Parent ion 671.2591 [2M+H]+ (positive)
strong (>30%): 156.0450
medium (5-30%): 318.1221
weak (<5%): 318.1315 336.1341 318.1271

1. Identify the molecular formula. C19H17N3O3
2. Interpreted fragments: 318.1221 C19H16N3O2+; 156.0450 C10H6NO+
3. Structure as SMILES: NC(=O)CCOc1ccc(NC(=O)c2cccc3cccnc23)cc1
4. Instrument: Bruker timsTOF Pro 2
5. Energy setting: 60 eV
6. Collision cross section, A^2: 245.0
